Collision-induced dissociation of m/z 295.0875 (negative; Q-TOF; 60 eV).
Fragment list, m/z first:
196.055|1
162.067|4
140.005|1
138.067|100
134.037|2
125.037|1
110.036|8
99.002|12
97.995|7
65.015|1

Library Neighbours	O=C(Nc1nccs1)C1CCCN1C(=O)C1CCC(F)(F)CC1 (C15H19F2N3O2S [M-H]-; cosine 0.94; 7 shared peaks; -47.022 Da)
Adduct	[M-H]-
Candidate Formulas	C12H16N4O3S (+1.6 ppm), C12H19ClF2N2S (+7.5 ppm), C12H16F4N2S (-7.6 ppm), C6H16ClF3N6O2 (-9.3 ppm); 41 CHNOPSFCl formulas within 10 ppm
Formula	C12H16N4O3S
Fragments	138.067 C6H8N3O-; 99.002 C3H3N2S-; 97.995 C3H2N2S-
Smiles	CC(=O)NCC(=O)N1CCCC1C(=O)Nc1nccs1
Name	1-(2-acetamidoacetyl)-N-(1,3-thiazol-2-yl)pyrrolidine-2-carboxamide
